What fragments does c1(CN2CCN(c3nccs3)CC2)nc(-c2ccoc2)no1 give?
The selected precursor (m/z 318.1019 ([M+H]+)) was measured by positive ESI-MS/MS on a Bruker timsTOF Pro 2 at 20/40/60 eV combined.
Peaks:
m/z | relative abundance
80.0508 | 4
82.0665 | 12
100.0226 | 5
101.0183 | 7
127.0335 | 35
139.0333 | 4
153.0491 | 11
182.0761 | 100
318.1032 | 20
